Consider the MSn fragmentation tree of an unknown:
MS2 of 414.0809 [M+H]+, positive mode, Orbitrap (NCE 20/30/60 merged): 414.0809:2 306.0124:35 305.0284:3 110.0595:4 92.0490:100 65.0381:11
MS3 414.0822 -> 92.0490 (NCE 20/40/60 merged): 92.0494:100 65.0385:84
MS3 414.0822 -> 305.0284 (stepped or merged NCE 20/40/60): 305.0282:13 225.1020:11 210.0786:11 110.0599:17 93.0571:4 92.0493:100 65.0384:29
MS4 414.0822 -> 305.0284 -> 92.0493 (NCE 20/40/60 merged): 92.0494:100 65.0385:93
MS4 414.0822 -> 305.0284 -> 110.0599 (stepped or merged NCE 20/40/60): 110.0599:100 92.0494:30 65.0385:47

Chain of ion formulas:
C20H21BrN3O2+ -(C14H15BrN2O2)-> C6H6N+
C20H21BrN3O2+ -(C6H7NO)-> C14H14BrN2O+ -(C8H8BrNO)-> C6H6N+
C20H21BrN3O2+ -(C6H7NO)-> C14H14BrN2O+ -(C8H6BrN)-> C6H8NO+
Which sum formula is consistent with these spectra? C20H20BrN3O2
SMILES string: COc1cc(CNCc2ccccn2)cc(Br)c1OCc1cccnc1
